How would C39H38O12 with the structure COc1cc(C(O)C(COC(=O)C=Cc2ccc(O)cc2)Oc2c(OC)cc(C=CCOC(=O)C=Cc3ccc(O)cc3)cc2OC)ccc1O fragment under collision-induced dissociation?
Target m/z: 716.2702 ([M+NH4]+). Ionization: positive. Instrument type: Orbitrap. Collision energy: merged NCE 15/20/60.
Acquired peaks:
119.0489; 13 | 147.0439; 100 | 191.0703; 18 | 193.0855; 7 | 271.0973; 12 | 323.0918; 29 | 355.1175; 23
